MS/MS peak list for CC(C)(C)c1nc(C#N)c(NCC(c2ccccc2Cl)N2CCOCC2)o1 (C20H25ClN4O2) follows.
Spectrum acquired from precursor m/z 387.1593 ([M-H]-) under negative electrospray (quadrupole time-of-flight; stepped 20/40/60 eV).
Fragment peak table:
387.159[100%] (C20H24ClN4O2-),
210.069[16%] (C11H13ClNO-),
164.082[9%] (C8H10N3O-),
163.075[44%],
152.027[5%] (C8H7ClN-),
106.005[57%] (C4N3O-)
